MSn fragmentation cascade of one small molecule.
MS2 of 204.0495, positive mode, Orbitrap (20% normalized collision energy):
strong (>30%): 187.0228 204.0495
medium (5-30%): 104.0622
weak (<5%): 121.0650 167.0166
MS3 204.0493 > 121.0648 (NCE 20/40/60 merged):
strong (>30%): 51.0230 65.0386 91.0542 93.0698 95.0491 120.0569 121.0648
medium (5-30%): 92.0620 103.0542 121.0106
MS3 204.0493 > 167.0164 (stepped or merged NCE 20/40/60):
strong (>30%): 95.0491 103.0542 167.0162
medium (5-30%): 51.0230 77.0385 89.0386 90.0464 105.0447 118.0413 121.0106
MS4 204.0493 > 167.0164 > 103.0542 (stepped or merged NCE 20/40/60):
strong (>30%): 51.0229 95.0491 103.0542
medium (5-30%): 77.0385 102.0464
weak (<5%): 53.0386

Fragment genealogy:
C8H11FNO2S+ -(FH4N)-> C8H7O2S+ -(O2S)-> C8H7+
Question: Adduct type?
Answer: [M+H]+
Question: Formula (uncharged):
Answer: C8H10FNO2S
Question: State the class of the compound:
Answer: Benzene and substituted derivatives / Phenethylamines
Question: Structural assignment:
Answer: NCCc1ccc(S(=O)(=O)F)cc1
